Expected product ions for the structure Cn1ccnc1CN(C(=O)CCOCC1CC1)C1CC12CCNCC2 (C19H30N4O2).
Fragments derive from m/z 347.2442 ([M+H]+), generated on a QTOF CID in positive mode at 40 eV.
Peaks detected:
83.0607: 8 C4H7N2+
95.0607: 100 C5H7N2+
96.0808: 3 C6H10N+
108.0812: 3 C7H10N+
110.0967: 15 C7H12N+
112.0873: 5 C5H10N3+
122.0969: 5 C8H12N+
124.0870: 3 C6H10N3+
139.1234: 8 C8H15N2+
149.1074: 2 C9H13N2+
204.1503: 2 C12H18N3+
221.1763: 4 C12H21N4+
Ion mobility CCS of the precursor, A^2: 185.2
